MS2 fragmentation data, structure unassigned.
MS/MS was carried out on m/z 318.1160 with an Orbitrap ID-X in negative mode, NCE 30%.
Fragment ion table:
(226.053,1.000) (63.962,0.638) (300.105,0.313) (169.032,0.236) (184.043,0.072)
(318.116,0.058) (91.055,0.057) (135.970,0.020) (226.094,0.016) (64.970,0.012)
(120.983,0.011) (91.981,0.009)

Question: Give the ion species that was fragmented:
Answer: [M-H]-
Question: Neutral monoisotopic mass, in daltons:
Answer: 319.1242
Question: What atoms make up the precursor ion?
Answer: C17H20NO3S-
Question: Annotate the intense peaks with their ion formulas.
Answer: 300.105 C17H18NO2S-; 226.053 C10H12NO3S-; 63.962 O2S-
Question: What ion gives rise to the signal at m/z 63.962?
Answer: O2S-
Question: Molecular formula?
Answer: C17H21NO3S
Question: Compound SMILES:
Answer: Cc1cccc(CS(=O)(=O)NCC(O)Cc2ccccc2)c1
